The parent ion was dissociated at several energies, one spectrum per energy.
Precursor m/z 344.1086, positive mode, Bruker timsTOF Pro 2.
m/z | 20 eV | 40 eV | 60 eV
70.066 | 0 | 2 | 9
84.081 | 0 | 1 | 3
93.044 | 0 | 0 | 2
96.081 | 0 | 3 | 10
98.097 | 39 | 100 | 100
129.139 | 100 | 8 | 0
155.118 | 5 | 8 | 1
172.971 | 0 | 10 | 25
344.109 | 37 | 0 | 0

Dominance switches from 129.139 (C7H17N2+) to 98.097 (C6H12N+) across the collision energy range.
{"adduct": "[M+H]+", "fragments": "172.971 C5H6BrN2+, 129.139 C7H17N2+, 98.097 C6H12N+, 96.081 C6H10N+", "formula": "C13H22BrN5O", "smiles": "CN(CC1CCCN1C)C(=O)NCc1nn(C)cc1Br"}
